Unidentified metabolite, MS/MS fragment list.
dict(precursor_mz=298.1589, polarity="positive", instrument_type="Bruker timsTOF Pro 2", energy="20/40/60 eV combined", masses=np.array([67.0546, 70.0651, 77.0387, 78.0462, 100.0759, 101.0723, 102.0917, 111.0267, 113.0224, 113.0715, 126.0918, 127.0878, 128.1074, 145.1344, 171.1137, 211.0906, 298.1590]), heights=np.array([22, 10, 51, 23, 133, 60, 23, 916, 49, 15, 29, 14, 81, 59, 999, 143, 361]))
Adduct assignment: [M+H]+. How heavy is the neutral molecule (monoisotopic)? 297.1511. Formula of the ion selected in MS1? C14H24N3O2S+. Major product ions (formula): 211.0906 C10H15N2OS+, 171.1137 C8H15N2O2+, 111.0267 C6H7S+. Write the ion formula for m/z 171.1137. C8H15N2O2+. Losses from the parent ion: C4H9NO (morpholine) to 211.0906. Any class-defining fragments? 100.0759 = methylene-morpholinium. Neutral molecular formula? C14H23N3O2S. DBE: 5. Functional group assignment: tertiary amine, urea, morpholine, thiophene. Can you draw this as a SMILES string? Cc1ccsc1CNC(=O)NCCCN1CCOCC1.
